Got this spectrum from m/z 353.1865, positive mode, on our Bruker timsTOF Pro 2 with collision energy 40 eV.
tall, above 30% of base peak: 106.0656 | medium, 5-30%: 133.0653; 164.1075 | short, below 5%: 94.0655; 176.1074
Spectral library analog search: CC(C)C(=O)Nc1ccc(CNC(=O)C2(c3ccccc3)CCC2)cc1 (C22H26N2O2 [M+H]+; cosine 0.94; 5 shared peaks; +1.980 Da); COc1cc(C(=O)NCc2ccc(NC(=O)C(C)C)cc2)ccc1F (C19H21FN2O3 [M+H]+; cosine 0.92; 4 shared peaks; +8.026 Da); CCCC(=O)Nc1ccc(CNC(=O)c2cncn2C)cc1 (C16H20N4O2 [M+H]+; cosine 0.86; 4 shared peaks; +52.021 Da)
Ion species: [M+H]+
Formula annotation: C21H24N2O3
MS2 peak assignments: 176.1074 C11H14NO+, 164.1075 C10H14NO+, 133.0653 C9H9O+, 106.0656 C7H8N+, 94.0655 C6H8N+
Structure, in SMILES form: CC(C)C(=O)Nc1ccc(CNC(=O)C2OCCc3ccccc32)cc1
